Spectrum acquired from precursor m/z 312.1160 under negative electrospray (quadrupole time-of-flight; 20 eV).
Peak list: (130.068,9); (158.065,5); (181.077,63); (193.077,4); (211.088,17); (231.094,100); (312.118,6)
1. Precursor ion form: [M-H]-
2. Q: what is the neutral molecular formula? C17H16FN3O2
3. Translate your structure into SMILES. C1(c2cnn(-c3ccccc3F)c2)OCCC1C(=O)NCC#C
